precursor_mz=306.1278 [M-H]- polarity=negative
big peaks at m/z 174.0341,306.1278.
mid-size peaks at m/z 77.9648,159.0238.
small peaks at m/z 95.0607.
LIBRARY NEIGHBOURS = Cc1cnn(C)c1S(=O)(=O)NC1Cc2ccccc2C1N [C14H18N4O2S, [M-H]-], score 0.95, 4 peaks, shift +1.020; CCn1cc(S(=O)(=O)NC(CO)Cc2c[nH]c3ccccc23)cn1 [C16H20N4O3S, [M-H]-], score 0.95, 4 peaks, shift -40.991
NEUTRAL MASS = 307.1354
FORMULA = C15H21N3O2S
PRECURSOR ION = C15H20N3O2S-
GROUPS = sulfonamide; benzene ring; pyrazole
SMILES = Cc1cccc(C(C)NS(=O)(=O)c2c(C)cnn2C)c1C
NAME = N-[1-(2,3-dimethylphenyl)ethyl]-1,4-dimethyl-1H-pyrazole-5-sulfonamide
INSTRUMENT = Bruker timsTOF Pro 2
COLLISION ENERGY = stepped 20/40/60 eV
CCS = 178.7
